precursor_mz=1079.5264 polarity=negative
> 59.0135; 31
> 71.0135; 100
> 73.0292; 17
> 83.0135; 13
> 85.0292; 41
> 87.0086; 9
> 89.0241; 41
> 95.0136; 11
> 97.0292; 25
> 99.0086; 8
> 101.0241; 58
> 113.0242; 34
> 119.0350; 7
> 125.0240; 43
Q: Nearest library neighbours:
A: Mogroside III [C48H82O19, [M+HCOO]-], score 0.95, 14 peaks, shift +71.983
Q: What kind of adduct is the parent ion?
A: [M+HCOO]-
Q: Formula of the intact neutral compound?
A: C50H82O22
Q: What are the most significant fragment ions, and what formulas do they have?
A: 125.0240 C6H5O3-, 101.0241 C4H5O3-, 89.0241 C3H5O3-, 85.0292 C4H5O2-, 71.0135 C3H3O2-
Q: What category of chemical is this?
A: Lipids and lipid-like molecules > Steroids and steroid derivatives > Steroidal glycosides
Q: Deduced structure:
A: OC1C(OCC2OC(OC3C(CO)OC(OC4CCC5(C)C(CCC6C5CCC5(C)C6CC6OC7(CCC(C)CO7)C(C)C65)C4)C(O)C3O)C(O)C(O)C2OC2OC(CO)C(O)C(O)C2O)OCC(O)C1O
Q: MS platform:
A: Orbitrap ID-X
Q: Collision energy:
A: 60% (normalized)
